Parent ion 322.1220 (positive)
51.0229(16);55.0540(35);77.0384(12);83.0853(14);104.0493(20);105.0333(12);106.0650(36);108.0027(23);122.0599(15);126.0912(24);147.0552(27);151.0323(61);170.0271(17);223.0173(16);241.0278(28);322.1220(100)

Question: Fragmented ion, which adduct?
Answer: [M+H]+
Question: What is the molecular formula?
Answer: C15H19N3O3S
Question: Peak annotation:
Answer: 170.0271 C7H8NO2S+; 151.0323 C7H7N2S+; 147.0552 C8H7N2O+; 126.0912 C7H12NO+; 106.0650 C7H8N+; 104.0493 C7H6N+; 55.0540 C4H7+; 51.0229 C4H3+
Question: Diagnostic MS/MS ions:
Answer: 77.0384 = phenyl
Question: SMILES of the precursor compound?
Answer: CC1CCN(C(=O)C2=NN(C)c3ccccc3S2(=O)=O)CC1
Question: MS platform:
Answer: Orbitrap ID-X, MSn scans merged into one pseudo-MS2
Question: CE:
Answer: stepped or merged NCE 20/30/40/60
